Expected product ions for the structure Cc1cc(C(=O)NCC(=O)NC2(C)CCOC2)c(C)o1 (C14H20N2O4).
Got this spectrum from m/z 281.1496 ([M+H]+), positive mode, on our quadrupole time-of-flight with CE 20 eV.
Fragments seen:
123.045 100 C7H7O2+
180.066 48 C9H10NO3+
152.071 14 C8H10NO2+
281.150 11 C14H21N2O4+
102.092 7 C5H12NO+
179.082 5 C9H11N2O2+
